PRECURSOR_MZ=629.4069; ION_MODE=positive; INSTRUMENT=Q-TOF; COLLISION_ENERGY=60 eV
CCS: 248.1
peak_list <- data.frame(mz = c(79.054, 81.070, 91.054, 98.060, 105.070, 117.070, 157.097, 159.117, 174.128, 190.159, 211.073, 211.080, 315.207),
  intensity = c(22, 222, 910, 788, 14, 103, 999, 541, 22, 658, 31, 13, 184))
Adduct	[2M+H]+
Formula	C19H26N2O2
Fragments	315.207 C19H27N2O2+, 190.159 C13H20N+, 159.117 C12H15+, 157.097 C7H13N2O2+, 117.070 C9H9+, 98.060 C5H8NO+, 91.054 C7H7+, 81.070 C6H9+
Smiles	CN(C(=O)C1CCCC(=O)N1)C1CCCCC1c1ccccc1
